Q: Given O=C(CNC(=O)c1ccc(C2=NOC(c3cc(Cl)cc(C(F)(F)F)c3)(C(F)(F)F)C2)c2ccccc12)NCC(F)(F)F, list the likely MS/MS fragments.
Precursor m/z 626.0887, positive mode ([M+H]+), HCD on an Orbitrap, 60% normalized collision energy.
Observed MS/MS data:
mz=196.0384 int=100; mz=186.0542 int=10; mz=170.0353 int=3; mz=168.0437 int=4; mz=166.0643 int=21 <C12H8N+>; mz=140.0487 int=8;
mz=139.0533 int=3; mz=138.0457 int=18
